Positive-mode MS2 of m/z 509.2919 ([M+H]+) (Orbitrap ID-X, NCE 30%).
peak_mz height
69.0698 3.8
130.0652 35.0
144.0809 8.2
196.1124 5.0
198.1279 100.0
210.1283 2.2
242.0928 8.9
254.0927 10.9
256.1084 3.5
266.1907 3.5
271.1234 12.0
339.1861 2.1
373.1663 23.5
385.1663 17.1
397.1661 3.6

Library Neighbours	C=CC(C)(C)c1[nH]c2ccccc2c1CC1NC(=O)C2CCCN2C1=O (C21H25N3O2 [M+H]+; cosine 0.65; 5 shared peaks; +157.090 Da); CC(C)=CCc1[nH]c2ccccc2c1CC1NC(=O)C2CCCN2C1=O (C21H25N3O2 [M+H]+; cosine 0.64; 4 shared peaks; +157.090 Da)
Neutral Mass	508.2838
Candidate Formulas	C15H41ClN10O7 (-0.4 ppm), C21H41FN6O5S (+0.6 ppm), C32H36N4O2 (+1.6 ppm), C17H40F3N8O4P (-3.1 ppm); 87 CHNOPSFCl formulas within 5 ppm
Formula	C32H36N4O2
Smiles	C=CC(C)(C)C12CC3C(=O)N4C(CC5(C(C)(C)C=C)c6ccccc6NC45)C(=O)N3C1Nc1ccccc12
Name	Amauromine
